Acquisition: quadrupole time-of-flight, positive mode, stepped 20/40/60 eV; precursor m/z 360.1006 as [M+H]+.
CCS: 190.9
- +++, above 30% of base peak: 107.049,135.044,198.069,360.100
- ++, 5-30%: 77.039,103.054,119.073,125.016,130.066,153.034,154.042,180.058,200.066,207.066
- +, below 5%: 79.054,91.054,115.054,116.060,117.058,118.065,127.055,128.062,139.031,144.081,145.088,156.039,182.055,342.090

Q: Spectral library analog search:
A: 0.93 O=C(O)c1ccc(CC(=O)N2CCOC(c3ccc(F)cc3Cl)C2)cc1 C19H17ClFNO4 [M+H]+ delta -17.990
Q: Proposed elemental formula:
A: C19H18ClNO4
Q: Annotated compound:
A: 4-{2-[2-(3-chlorophenyl)morpholin-4-yl]-2-oxoethyl}benzoic acid
Q: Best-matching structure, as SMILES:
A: O=C(Cc1ccc(C(=O)O)cc1)N1CCOC(c2cccc(Cl)c2)C1
